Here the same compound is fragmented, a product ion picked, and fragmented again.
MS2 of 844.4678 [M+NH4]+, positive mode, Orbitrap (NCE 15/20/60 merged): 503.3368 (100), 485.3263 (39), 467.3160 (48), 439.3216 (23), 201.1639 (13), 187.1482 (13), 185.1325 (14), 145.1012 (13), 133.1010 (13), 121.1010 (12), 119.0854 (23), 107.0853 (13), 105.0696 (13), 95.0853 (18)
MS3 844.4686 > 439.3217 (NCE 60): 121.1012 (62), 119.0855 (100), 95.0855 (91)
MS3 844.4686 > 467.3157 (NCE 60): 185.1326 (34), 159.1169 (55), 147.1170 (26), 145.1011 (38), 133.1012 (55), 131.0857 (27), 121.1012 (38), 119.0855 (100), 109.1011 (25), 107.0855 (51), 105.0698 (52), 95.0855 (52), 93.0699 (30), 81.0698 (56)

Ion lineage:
C42H70NO16+ -(C13H27NO13)-> C29H43O3+
C42H70NO16+ -(C12H27NO12)-> C30H43O4+
{"formula": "C42H66O16", "class": "Lipids and lipid-like molecules > Prenol lipids > Triterpenoids", "smiles": "CC1(C)CCC2(C(=O)OC3OC(COC4OC(CO)C(O)C(O)C4O)C(O)C(O)C3O)CCC3(C)C(=CCC4C5(C)CCC(O)C(C)(C(=O)O)C5CCC43C)C2C1O"}
